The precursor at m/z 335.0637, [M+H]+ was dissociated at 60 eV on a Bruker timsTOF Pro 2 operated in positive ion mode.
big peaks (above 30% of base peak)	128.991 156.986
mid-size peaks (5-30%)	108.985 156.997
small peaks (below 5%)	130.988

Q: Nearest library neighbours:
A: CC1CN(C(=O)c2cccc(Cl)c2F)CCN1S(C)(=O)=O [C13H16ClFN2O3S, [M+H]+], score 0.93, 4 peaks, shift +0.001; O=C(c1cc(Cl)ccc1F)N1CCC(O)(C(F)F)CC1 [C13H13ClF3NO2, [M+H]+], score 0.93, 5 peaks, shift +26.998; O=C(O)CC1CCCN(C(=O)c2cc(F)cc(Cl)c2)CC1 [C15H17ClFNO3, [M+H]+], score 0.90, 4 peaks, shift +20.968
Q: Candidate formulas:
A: C10H11FN4O8 (+1.0 ppm), C14H20ClO3PS (+1.5 ppm), C13H16ClFN2O3S (+3.0 ppm), C10H10N10S2 (+9.9 ppm); 111 CHNOPSFCl formulas within 10 ppm
Q: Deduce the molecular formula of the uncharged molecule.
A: C13H16ClFN2O3S
Q: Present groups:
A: amide, sulfonamide, benzene ring, piperazine, aryl fluoride, aryl chloride
Q: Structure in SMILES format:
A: C1C(C)N(S(C)(=O)=O)CCN1C(=O)c1ccc(F)c(Cl)c1
Q: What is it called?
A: (2S)-4-(3-chloro-4-fluorobenzoyl)-1-methanesulfonyl-2-methylpiperazine
